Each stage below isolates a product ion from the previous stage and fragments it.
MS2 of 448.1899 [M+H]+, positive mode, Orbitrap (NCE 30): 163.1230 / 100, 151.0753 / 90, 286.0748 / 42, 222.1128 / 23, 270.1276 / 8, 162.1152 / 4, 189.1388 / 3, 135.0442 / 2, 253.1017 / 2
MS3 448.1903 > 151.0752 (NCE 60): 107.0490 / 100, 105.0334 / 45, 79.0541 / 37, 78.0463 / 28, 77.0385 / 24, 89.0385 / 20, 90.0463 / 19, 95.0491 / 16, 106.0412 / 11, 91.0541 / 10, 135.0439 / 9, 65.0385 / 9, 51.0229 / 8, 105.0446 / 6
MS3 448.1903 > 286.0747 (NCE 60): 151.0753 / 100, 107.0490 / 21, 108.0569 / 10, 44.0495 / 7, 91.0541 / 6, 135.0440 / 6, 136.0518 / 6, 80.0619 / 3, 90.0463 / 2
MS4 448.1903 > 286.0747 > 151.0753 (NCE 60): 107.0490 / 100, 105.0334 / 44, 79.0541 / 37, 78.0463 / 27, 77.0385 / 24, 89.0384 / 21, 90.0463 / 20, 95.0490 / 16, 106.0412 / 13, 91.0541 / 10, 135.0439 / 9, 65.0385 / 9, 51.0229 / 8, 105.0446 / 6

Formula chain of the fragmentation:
C22H30N3O5S+ -(C13H19N3O3S)-> C9H11O2+
C22H30N3O5S+ -(C10H14N2)-> C12H16NO5S+ -(C3H5NO3S)-> C9H11O2+
Empirical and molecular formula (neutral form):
C22H29N3O5S
Enter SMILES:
COc1ccc(CC(=O)NCCS(=O)(=O)N2CCN(c3ccccc3)CC2)cc1OC
